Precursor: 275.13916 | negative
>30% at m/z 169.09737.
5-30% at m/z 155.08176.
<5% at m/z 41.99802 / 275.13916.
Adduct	[M-H]-
Candidate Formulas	C9H21N6O2P (+0.3 ppm), C10H20F4N2O2 (+1.3 ppm), C13H22F2N2S (-2.7 ppm), C15H23ClF2 (+2.9 ppm), C15H20N2O3 (-3.5 ppm); 7 CHNOPSFCl formulas within 5 ppm
Formula	C15H20N2O3
Diagnostic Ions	41.99802 = cyanate
Class	Carboxylic acids and derivatives
Groups	lactam; phenol; benzene ring; piperazine
Name	cyclo(L-Tyr-L-Leu)
Smiles	CC(C)CC1NC(=O)C(Cc2ccc(O)cc2)NC1=O
Instrument	Orbitrap ID-X
Collision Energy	NCE 30
